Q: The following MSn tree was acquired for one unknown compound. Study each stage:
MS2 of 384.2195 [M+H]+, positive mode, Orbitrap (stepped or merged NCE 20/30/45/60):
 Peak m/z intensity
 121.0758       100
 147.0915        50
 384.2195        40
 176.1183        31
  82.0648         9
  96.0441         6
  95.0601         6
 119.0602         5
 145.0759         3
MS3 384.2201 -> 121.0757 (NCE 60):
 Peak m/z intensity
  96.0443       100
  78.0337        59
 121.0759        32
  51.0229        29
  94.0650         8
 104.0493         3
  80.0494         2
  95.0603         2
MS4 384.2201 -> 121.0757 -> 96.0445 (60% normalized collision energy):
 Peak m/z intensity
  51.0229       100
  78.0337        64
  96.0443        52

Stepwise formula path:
C21H27FN5O+ -(C14H18FN3O)-> C7H9N2+
FORMULA	C21H26FN5O
SMILES	c1cc(F)cc2c1N(C(=O)CN1CCN(c3ccccn3)CC1)CCCN2C
